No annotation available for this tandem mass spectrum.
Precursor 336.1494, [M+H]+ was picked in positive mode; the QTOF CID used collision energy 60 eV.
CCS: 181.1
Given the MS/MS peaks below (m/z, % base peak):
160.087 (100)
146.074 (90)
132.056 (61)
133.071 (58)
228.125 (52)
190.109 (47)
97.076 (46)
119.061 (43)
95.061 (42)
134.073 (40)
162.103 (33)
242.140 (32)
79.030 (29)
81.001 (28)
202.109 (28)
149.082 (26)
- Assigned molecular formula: C15H21N5O2S
- Structural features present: aniline nitrogen; pyrazole
- Structure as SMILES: Cc1cc(C)n(-c2ccc(NCC3(CS(C)(=O)=O)CC3)nn2)n1
